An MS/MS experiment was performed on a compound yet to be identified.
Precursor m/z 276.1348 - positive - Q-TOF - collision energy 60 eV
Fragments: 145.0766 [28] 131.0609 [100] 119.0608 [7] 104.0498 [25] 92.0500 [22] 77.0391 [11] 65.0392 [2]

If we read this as [M+H]+, the neutral should be 276.1348 - 1.0073 = 275.1275 Da.
Entry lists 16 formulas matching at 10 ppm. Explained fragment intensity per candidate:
C14H17N3O3 +1.9 ppm, 100%
C12H22NO4P -4.1 ppm, 87%
C13H22ClNO3 -4.7 ppm, 70%
C12H14FN7 -7.1 ppm, 100%
C14H20ClF2N +8.3 ppm, 87%
Both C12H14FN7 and C14H17N3O3 rationalize the MS/MS pattern to the same extent, and the correct formula is C14H17N3O3 (+1.9 ppm, RDBE 8).
Key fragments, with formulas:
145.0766 C9H9N2+, loss of C5H9NO3
131.0609 C8H7N2+, loss of C6H11NO3
119.0608 C7H7N2+, loss of C7H11NO3
104.0498 C7H6N+, loss of C7H12N2O3
92.0500 C6H6N+, loss of C8H12N2O3
77.0391 C6H5+, loss of C8H13N3O3; phenyl
Spectrum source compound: CC(C(=O)O)N(C)C(=O)CCc1nc2ccccc2[nH]1, C14H17N3O3.
Exact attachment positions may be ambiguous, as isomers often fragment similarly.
